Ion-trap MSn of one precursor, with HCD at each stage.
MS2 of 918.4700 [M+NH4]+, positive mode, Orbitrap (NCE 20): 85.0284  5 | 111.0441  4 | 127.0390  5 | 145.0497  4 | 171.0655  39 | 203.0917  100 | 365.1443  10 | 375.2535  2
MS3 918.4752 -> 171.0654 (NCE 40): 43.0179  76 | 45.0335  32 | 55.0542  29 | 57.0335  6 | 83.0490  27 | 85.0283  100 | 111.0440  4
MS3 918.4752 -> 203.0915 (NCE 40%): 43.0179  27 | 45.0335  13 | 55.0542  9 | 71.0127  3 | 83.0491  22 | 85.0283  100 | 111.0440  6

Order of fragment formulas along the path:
C44H72NO19+ -(C36H61NO15)-> C8H11O4+
C44H72NO19+ -(C35H57NO14)-> C9H15O5+
formula	C44H68O19
class	Steroid lactones
name	challenge-055
smiles	COC1CC(OC2CCC3(C)C(CCC4C3CCC3(C)C(C5=CC(=O)OC5)C(OC(C)=O)CC43O)C2)OC(C)C1OC1OC(COC2OC(CO)C(O)C(O)C2O)C(O)C(O)C1O
